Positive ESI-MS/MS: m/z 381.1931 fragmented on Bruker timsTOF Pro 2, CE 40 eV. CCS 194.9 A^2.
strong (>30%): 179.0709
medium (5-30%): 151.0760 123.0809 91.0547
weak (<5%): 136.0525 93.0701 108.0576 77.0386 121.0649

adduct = [M+H]+
formula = C21H24N4O3
smiles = COc1cc(C(=O)N2CCC(c3nnc4ccccn34)CC2)cc(OC)c1C
